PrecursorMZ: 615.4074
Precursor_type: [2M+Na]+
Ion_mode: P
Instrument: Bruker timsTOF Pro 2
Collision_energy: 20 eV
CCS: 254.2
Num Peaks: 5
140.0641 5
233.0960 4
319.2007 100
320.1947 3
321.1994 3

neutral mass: 296.2100
formula: C16H28N2O3
